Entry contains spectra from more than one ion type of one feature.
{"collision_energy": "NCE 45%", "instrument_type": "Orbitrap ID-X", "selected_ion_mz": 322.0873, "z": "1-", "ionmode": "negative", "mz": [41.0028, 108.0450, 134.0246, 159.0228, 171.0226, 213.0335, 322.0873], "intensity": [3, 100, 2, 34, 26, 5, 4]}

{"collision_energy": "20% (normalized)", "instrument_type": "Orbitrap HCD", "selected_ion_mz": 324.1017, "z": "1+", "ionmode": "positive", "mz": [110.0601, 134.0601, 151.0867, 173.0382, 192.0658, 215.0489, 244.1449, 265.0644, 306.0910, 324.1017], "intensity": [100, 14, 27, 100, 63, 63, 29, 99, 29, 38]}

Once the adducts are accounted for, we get 323.0946 from 322.0873 as [M-H]-, 323.0944 from 324.1017 as [M+H]+.
Question: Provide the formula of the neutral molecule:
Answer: C14H17N3O4S
Question: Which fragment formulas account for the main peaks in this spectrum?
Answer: from the [M-H]- precursor, 213.0335 C8H9N2O3S-, 171.0226 C6H7N2O2S-, 159.0228 C5H7N2O2S-, 108.0450 C6H6NO-
Question: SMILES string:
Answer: CC1=NS(=O)(=O)NC(C)=C1CCC(=O)Nc1ccc(O)cc1
